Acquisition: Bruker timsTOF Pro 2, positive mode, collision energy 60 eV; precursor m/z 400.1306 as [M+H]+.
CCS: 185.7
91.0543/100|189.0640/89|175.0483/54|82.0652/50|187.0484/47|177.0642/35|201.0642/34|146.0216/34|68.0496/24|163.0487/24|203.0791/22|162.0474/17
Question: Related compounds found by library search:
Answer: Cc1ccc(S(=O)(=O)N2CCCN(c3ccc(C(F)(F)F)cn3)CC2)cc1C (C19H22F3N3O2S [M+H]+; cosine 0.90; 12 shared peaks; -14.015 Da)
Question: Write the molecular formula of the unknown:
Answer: C18H20F3N3O2S
Question: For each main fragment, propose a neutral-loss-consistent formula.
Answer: 189.0640 C8H8F3N2+; 175.0483 C7H6F3N2+; 91.0543 C7H7+
Question: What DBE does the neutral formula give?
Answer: 9
Question: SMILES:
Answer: c1cc(C)ccc1S(=O)(=O)N1CCCN(c2ccc(C(F)(F)F)cn2)CC1
